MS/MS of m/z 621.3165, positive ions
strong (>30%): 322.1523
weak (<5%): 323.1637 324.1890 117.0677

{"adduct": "[2M+Na]+", "formula": "C17H21N3O2", "fragments": "322.1523 C17H21N3NaO2+", "groups": "amide; benzene ring; pyrazole", "smiles": "Cc1cc(C(=O)NCC2CCOC2c2ccccc2)n(C)n1", "instrument": "Bruker timsTOF Pro 2", "collision_energy": "20/40/60 eV combined", "ccs": "242.9"}
